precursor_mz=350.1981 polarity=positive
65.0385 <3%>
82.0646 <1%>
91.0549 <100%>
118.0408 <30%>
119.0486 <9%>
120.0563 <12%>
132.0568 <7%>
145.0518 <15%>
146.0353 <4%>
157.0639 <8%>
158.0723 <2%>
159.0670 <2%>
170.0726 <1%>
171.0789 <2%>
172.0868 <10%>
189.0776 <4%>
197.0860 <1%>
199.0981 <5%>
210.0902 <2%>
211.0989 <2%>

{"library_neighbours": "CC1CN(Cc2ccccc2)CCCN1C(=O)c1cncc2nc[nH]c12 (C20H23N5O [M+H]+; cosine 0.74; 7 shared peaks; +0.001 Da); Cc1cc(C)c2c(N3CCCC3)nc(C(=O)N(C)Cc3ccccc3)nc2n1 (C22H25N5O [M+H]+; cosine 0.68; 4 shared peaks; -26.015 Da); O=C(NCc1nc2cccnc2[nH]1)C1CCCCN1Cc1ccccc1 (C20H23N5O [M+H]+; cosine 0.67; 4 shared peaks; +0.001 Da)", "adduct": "[M+H]+", "formula": "C20H23N5O", "precursor_ion": "C20H24N5O+", "fragments": "199.0981 C11H11N4+; 189.0776 C9H9N4O+; 146.0353 C7H4N3O+; 145.0518 C7H5N4+; 120.0563 C6H6N3+; 118.0408 C6H4N3+; 91.0549 C7H7+; 65.0385 C5H5+", "diagnostic_ions": "91.0549 = benzyl/tropylium", "groups": "amide, tertiary amine, benzene ring, piperazine, imidazole", "smiles": "CC1(C)CN(C(=O)c2nccn3ccnc23)CCN1Cc1ccccc1", "instrument": "Bruker timsTOF Pro 2", "collision_energy": "60 eV", "ccs": "177.8"}
